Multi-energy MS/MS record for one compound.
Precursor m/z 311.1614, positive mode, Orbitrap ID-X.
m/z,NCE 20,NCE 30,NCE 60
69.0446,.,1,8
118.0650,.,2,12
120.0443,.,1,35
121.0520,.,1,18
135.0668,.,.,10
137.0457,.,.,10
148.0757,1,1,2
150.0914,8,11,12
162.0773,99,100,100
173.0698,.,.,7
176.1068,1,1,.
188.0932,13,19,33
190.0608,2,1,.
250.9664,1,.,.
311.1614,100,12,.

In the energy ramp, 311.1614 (C16H19N6O+) starts as the base peak and 162.0773 (C7H8N5+) ends as it.
Which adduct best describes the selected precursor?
[M+H]+
Formula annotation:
C16H18N6O
Write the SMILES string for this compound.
COc1ccccc1N1CCN(c2ncc(C#N)c(N)n2)CC1
Best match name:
4-amino-2-[4-(2-methoxyphenyl)-1-piperazinyl]-5-pyrimidinecarbonitrile
